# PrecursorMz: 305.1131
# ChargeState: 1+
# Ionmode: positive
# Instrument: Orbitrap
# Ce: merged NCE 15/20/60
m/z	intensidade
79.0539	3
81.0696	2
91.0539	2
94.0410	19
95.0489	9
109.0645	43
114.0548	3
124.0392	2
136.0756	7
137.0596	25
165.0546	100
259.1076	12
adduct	[M+H]+
formula	C15H16N2O5
smiles	COc1ccc(C(NC(=O)Cc2cc(C)on2)C(=O)O)cc1
